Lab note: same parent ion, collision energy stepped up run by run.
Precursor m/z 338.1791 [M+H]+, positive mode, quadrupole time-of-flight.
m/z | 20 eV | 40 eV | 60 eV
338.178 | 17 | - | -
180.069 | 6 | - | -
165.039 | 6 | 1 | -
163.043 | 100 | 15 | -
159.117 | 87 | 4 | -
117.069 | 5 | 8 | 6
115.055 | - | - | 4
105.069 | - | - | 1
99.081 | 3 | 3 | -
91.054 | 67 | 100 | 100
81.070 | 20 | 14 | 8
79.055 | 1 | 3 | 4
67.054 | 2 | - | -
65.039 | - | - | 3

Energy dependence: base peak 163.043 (C6H11O3S+) at low CE -> 91.054 (C7H7+) at high CE.
1. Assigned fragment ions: 163.043 C6H11O3S+; 159.117 C12H15+; 91.054 C7H7+; 81.070 C6H9+
2. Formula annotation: C18H27NO3S
3. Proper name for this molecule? N-(2-benzylcyclopentyl)-1-(oxan-4-yl)methanesulfonamide
4. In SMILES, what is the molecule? O=S(=O)(CC1CCOCC1)NC1CCCC1Cc1ccccc1
